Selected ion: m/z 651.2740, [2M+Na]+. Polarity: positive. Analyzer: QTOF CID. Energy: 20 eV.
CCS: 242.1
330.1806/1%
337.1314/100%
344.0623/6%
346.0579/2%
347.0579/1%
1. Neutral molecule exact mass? 314.1413
2. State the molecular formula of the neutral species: C13H22N4O3S
